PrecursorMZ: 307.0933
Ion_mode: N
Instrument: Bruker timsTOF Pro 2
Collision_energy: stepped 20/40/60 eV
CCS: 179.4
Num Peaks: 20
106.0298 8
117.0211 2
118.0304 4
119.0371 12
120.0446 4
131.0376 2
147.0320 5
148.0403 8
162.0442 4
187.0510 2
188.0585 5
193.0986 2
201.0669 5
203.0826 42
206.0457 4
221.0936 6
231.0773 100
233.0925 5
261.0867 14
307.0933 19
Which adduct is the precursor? [M-H]-
Possible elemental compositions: C14H16N2O6 (-0.8 ppm), C15H12N6O2 (-5.2 ppm), C13H21ClO6 (-6.8 ppm), C8H18F2N2O8 (-8.3 ppm); 57 CHNOPSFCl formulas within 10 ppm
What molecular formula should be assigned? C14H16N2O6
What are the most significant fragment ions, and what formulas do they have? 261.0867 C13H13N2O4-; 231.0773 C12H11N2O3-; 203.0826 C11H11N2O2-; 148.0403 C8H6NO2-; 106.0298 C6H4NO-
List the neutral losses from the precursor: CH2O2 (formic acid (or H2O + CO)) to 261.0867
Resolved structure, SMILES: COCCN(CC(=O)O)C(=O)c1ccc2c(c1)NC(=O)CO2
